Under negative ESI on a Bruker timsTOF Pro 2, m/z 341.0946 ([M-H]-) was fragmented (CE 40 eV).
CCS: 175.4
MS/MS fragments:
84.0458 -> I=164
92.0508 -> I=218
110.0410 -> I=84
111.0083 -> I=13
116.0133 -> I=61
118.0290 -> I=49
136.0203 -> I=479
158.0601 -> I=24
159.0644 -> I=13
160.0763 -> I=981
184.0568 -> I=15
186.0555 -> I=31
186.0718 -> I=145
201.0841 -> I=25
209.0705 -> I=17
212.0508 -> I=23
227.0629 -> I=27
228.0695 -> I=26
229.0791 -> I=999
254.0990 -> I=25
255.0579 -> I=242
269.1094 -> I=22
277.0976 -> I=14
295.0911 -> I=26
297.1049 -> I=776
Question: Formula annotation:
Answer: C18H15FN2O4
Question: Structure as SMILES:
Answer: c1(NC(=O)C2CC2C(=O)O)cccc(C(=O)Nc2cccc(F)c2)c1
Question: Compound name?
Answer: 2-({3-[(3-fluorophenyl)carbamoyl]phenyl}carbamoyl)cyclopropane-1-carboxylic acid
